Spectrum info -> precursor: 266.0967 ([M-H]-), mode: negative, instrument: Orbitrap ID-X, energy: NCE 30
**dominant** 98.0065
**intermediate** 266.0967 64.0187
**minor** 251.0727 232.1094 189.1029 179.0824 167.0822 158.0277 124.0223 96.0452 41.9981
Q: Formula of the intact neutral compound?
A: C12H17N3O2S
Q: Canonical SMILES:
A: Cc1cnc(C(C)NC(=O)C2CCCC(=O)N2)s1
